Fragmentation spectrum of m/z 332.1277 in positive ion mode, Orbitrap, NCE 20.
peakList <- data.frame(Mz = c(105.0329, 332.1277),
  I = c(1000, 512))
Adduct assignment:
[M+H]+
State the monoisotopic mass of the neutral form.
331.1208
Give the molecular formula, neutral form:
C21H17NO3
Formula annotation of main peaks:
105.0329 C7H5O+
Deduced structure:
Cc1ccc(NC(=O)c2ccccc2)cc1OC(=O)c1ccccc1
